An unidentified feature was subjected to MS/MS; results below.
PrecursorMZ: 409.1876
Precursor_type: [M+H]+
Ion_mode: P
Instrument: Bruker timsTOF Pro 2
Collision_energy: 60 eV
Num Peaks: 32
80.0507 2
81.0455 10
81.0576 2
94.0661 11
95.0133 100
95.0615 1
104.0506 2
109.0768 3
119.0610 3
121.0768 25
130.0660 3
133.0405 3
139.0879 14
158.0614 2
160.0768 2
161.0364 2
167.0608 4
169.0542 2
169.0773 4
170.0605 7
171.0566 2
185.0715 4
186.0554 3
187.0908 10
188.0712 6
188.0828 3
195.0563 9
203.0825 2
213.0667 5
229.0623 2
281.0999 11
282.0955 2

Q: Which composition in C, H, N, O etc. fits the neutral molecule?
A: C22H24N4O4
Q: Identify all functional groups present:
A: amide; benzene ring; furan; pyrazole
Q: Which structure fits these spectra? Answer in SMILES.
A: CC(C)n1cc(C2OCCC2C(=O)Nc2cccc(NC(=O)c3ccoc3)c2)cn1
